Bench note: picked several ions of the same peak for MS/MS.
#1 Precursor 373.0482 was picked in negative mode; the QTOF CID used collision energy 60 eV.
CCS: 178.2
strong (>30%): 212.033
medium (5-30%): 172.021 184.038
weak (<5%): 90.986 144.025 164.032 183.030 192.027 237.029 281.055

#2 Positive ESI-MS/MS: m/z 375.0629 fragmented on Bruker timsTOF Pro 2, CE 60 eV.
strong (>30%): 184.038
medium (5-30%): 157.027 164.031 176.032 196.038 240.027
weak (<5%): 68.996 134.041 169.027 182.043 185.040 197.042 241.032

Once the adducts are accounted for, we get 374.0555 from 373.0482 as [M-H]-; 374.0556 from 375.0629 as [M+H]+.
Which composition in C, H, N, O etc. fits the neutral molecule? C15H13F3N2O4S. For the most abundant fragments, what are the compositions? from the [M+H]+ precursor, 240.027 C11H5F3NO2+; 196.038 C10H5F3N+; 184.038 C9H5F3N+; 164.031 C9H4F2N+. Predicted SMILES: O=C(c1cc2ccc(C(F)(F)F)cc2[nH]c1=O)N1CCS(=O)(=O)CC1.
